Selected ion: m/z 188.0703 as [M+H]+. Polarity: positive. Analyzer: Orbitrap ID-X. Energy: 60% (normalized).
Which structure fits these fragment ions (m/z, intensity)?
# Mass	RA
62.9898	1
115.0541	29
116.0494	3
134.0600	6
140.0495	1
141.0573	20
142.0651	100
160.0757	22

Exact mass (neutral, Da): 187.0633. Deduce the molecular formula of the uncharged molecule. C11H9NO2. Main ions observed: 160.0757 C10H10NO+, 142.0651 C10H8N+, 141.0573 C10H7N+. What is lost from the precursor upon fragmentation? CO (carbon monoxide) to 160.0757; CH2O2 (formic acid (or H2O + CO)) to 142.0651. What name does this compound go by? Quinolin-8-yl-acetic acid. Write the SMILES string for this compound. O=C(O)Cc1cccc2cccnc12.
